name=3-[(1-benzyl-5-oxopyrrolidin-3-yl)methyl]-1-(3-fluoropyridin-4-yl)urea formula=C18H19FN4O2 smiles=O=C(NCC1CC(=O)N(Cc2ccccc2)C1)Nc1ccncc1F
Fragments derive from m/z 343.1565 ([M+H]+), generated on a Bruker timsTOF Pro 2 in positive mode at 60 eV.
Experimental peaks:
#m/z;Relative intensity;label
139.0307;40.2;C6H4FN2O+
113.0513;100.0;C5H6FN2+
96.0248;10.4;C5H3FN+
93.0451;3.1;C5H5N2+
91.0545;39.1;C7H7+
86.0404;2.6;
